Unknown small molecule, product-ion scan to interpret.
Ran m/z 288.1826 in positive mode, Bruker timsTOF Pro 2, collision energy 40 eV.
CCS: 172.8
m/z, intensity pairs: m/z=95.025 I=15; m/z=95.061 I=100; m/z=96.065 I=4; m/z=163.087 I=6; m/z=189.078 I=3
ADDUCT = [M+H]+
FORMULA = C15H21N5O
SMILES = c1(CN(C)C(=O)c2ccn(C3CCCC3)n2)nccn1C
